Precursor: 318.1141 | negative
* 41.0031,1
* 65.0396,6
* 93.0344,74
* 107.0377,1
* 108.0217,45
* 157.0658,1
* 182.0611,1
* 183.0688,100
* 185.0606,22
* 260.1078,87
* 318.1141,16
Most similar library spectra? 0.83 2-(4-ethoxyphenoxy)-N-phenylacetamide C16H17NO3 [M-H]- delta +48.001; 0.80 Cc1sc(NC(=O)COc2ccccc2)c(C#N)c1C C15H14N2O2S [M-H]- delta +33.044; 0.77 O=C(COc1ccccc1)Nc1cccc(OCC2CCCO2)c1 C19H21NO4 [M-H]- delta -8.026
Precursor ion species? [M-H]-
State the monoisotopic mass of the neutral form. 319.1208
Elemental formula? C20H17NO3
Top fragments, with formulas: 183.0688 C12H9NO-, 93.0344 C6H5O-, 65.0396 C5H5-
Anyone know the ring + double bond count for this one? 13
Library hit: 2-phenoxy-N-(4-phenoxyphenyl)acetamide
Output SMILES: O=C(COc1ccccc1)Nc1ccc(Oc2ccccc2)cc1
Which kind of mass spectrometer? Orbitrap ID-X, MSn scans merged into one pseudo-MS2
CE: NCE 20/30/40/60 merged
